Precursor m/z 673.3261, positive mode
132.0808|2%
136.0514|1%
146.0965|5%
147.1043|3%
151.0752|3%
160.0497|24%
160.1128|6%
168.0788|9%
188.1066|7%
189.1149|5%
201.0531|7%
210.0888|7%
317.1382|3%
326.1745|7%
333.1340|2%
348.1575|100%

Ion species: [2M+Na]+
Formula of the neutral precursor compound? C20H23NO3
Common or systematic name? 2-(2-methoxy-4-methylphenoxy)-1-(2-methyl-1,2,3,4-tetrahydroquinolin-1-yl)ethan-1-one
Structure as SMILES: COc1cc(C)ccc1OCC(=O)N1c2ccccc2CCC1C
Instrument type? Bruker timsTOF Pro 2
Collision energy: 60 eV
Collision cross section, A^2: 266.5
